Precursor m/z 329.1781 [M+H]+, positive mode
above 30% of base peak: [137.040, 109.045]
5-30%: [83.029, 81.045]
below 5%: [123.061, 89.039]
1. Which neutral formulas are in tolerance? C15H22F2N4O2 (-0.8 ppm), C18H21FN4O (+2.7 ppm), C8H19F3N10O (+3.9 ppm), C11H18F2N10 (+7.4 ppm), C17H29ClN2S (-9.7 ppm); 39 CHNOPSFCl formulas within 10 ppm
2. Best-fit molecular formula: C18H21FN4O
3. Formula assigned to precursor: C18H22FN4O+
4. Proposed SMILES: Cc1ccc(C(=O)N2CCC(N(C)Cc3ncccn3)C2)c(F)c1
5. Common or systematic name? 1-(2-fluoro-4-methylbenzoyl)-N-methyl-N-[(pyrimidin-2-yl)methyl]pyrrolidin-3-amine
6. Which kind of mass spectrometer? Bruker timsTOF Pro 2
7. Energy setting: 60 eV
8. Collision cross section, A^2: 174.8
